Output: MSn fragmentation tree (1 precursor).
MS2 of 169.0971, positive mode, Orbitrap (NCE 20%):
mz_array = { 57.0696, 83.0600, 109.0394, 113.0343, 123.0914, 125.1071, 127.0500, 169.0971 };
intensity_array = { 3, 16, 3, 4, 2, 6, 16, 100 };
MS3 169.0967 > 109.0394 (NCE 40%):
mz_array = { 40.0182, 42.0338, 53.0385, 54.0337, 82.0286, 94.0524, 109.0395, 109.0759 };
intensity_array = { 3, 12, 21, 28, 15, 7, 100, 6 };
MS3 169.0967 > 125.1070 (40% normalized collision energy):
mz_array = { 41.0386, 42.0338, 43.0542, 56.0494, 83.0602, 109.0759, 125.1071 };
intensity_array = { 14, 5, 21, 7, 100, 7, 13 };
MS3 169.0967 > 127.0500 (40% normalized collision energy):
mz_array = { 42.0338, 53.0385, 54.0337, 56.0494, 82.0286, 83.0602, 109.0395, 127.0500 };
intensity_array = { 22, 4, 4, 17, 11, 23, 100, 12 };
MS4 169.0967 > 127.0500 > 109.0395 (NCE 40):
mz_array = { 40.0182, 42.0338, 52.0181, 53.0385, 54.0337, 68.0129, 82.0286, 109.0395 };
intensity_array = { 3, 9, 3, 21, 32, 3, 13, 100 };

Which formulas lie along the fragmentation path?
C8H13N2O2+ -(C3H8O)-> C5H5N2O+
C8H13N2O2+ -(CO2)-> C7H13N2+
C8H13N2O2+ -(C3H6)-> C5H7N2O2+ -(H2O)-> C5H5N2O+
ADDUCT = [M+H]+
FORMULA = C8H12N2O2
SMILES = CC(C)c1c(C(=O)O)cnn1C
